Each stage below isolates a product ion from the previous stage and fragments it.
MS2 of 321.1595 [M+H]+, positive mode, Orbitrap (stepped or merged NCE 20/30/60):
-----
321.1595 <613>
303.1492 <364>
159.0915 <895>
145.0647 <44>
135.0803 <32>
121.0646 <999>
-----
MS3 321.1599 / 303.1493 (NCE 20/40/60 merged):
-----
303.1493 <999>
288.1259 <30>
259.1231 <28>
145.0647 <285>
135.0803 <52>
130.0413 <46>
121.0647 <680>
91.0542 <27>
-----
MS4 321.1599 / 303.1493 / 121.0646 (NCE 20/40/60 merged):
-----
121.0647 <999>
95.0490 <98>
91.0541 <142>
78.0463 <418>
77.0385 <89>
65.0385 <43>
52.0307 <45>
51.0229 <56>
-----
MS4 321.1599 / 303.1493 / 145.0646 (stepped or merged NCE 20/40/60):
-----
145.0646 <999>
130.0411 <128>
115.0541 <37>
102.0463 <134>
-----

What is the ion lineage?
C20H21N2O2+, minus H2O gives C20H19N2O+, minus C12H10N2 gives C8H9O+
C20H21N2O2+, minus H2O gives C20H19N2O+, minus C10H10N2 gives C10H9O+
1. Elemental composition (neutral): C20H20N2O2
2. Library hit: 3-(4-methoxyphenyl)-N-(2-methylquinolin-8-yl)propanamide
3. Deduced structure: COc1ccc(CCC(=O)Nc2cccc3ccc(C)nc23)cc1
